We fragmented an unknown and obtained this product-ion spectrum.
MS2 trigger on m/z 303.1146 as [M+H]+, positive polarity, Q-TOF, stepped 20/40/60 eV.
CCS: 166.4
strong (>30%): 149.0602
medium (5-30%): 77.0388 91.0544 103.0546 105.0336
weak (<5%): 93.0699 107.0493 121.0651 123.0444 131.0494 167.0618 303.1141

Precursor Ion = C16H16FN2O3+
Fragments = 149.0602 C9H9O2+; 105.0336 C7H5O+; 103.0546 C8H7+; 91.0544 C7H7+; 77.0388 C6H5+
Diagnostic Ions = 91.0544 = benzyl/tropylium; 77.0388 = phenyl
Formula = C16H15FN2O3
Smiles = O=C(NCc1cccc2c1OCCO2)Nc1ccccc1F
